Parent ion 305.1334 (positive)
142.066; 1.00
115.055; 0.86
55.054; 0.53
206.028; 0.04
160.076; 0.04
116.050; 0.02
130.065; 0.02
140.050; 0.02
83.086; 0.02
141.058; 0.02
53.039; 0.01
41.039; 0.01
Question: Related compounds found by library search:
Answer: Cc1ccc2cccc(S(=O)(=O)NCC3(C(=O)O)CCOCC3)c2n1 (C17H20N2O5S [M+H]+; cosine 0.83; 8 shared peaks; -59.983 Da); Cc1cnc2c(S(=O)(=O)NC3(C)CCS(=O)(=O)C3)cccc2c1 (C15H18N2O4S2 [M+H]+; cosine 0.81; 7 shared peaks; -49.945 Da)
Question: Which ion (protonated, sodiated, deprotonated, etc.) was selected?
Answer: [M+H]+
Question: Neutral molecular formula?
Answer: C16H20N2O2S
Question: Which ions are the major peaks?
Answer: 206.028 C10H8NO2S+; 142.066 C10H8N+; 55.054 C4H7+
Question: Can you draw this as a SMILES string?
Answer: Cc1ccc2cccc(S(=O)(=O)NC(C)C3CCC3)c2n1
Question: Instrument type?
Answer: Orbitrap ID-X
Question: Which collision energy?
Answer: NCE 60%
